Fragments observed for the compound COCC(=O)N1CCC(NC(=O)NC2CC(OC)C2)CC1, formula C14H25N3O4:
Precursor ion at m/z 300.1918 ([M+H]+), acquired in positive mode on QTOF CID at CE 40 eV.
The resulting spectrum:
m/e  relative abundance  ion
85.0649  999  C5H9O+
96.0810  978  C6H10N+
98.0963  708  C6H12N+
102.0549  591  C4H8NO2+
156.1012  528  C8H14NO2+
128.1075  511  C7H14NO+
139.0868  411  C7H11N2O+
84.0803  281  C5H10N+
82.0652  225  C5H8N+
70.0646  192  C4H8N+
125.0708  59  C6H9N2O+
83.0730  52  C5H9N+
67.0531  49  C5H7+
173.1284  48  C8H17N2O2+
141.1049  37
199.1103  27
